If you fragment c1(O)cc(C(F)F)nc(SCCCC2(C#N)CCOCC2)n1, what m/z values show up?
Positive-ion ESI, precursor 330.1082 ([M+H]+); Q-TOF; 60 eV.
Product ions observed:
**large, above 30% of base peak** 120.0264,161.9827 [C5H2F2NOS+]
**medium, 5-30%** 77.0395,79.0549,80.0502,81.0707 [C6H9+],91.0551,94.0661,95.0864 [C7H11+],106.0657,107.0736,120.0813 [C8H10N+],122.0971,131.0078 [C4H4FN2S+],133.9879,179.0096 [C5H5F2N2OS+]
Ion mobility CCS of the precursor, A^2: 172.0
